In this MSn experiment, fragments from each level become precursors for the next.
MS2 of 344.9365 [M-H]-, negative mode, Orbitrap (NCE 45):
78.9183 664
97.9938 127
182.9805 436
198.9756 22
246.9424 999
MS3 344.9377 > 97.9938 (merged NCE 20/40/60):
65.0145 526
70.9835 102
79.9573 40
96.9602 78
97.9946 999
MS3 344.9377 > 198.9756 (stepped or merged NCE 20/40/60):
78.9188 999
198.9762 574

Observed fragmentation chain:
C11H10BrN2O2S2- -(C8H8BrO2S)-> C3H2N2S-
Formula	C11H11BrN2O2S2
Smiles	c1(S(=O)(=O)Nc2nccs2)cc(C)c(Br)cc1C
Name	4-bromo-2,5-dimethyl-N-(1,3-thiazol-2-yl)benzenesulfonamide
